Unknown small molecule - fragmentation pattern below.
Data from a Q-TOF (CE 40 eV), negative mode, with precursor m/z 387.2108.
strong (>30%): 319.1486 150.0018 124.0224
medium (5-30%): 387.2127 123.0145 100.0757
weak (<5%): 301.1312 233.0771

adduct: [M-H]-
formula: C22H32N2O2S
smiles: CC(C)(C)C(=O)N1CCC(C(=O)Nc2ccccc2SC2CCCC2)CC1
